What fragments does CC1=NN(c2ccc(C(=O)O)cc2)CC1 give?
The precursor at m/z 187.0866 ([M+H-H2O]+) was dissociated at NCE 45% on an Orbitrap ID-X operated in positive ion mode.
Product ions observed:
# m/e  Abund
91.0539  100
117.0569  78
90.0334  55
118.0285  51
